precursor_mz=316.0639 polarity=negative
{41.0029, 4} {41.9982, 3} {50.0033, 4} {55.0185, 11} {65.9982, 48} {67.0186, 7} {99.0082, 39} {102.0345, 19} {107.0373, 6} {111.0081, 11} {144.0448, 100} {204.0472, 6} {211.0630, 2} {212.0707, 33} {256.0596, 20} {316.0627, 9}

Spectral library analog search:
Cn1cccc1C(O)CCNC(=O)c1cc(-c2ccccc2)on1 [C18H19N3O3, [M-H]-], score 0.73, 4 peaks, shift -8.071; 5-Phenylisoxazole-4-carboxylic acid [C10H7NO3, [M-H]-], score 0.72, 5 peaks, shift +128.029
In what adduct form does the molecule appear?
[M-H]-
Formula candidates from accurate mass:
C10H16N5O3PS (+0.1 ppm), C17H8FN5O (-0.4 ppm), C17H16FNS2 (+1.1 ppm), C9H18ClFN3O4P (+1.3 ppm), C16H15NO4S (-3.2 ppm); 30 CHNOPSFCl formulas within 5 ppm
Candidate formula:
C16H15NO4S
Substructure-indicative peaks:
41.9982 = cyanate
Top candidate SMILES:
O=C(O)CC1CC(C(=O)c2ccccc2)=C2SCCN2C1=O
Instrument:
Orbitrap ID-X, MSn scans merged into one pseudo-MS2
Which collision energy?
stepped or merged NCE 15/20/40/60
